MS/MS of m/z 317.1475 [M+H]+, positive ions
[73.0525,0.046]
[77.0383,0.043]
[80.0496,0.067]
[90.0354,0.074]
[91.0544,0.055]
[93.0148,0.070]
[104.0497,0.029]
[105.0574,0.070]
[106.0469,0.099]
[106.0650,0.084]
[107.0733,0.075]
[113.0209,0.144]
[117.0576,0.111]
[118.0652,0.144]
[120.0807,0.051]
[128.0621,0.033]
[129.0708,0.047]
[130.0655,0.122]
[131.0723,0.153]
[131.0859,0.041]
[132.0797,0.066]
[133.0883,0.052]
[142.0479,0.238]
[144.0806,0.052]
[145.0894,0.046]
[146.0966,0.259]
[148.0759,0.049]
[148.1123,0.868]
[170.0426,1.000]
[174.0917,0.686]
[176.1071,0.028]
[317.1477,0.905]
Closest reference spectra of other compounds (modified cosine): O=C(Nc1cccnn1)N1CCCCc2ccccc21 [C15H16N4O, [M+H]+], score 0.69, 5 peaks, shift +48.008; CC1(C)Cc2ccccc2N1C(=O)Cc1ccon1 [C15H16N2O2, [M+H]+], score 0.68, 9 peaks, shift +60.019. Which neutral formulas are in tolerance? C16H23F2O2P (-0.5 ppm), C15H19F3N2O2 (+1.1 ppm), C13H24N4OS2 (+3.4 ppm), C11H26FN2O3PS (+5.2 ppm), C8H16F4N8O (+6.0 ppm); 42 CHNOPSFCl formulas within 10 ppm. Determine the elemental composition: C15H19F3N2O2. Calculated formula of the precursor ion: C15H20F3N2O2+. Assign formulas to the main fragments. 174.0917 C11H12NO+; 170.0426 C5H7F3NO2+; 148.1123 C10H14N+. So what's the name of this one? 2,5-dicyclopropyl-N-methyl-N-(3,3,3-trifluoro-2-hydroxypropyl)-1H-pyrrole-3-carboxamide. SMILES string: CN(CC(O)C(F)(F)F)C(=O)c1cc(C2CC2)[nH]c1C1CC1. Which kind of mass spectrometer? Bruker timsTOF Pro 2. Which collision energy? stepped 20/40/60 eV. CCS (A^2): 171.3.
